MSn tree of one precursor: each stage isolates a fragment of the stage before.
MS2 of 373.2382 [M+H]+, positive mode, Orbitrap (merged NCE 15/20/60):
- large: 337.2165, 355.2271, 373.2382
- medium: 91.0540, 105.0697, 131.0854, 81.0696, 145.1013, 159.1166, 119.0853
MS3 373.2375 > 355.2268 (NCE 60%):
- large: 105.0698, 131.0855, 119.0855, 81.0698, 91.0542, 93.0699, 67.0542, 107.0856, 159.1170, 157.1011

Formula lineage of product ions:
C23H33O4+ -(H2O)-> C23H31O3+
- What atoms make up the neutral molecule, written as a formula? C23H32O4
- What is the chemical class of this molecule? Steroid lactones
- What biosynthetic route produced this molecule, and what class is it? Terpenoids > Steroids
- Structure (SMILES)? CC12CCC(O)CC1=CCC1C2CCC2(C)C(C3=CC(=O)OC3)CCC12O
- What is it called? Xysmalogenin
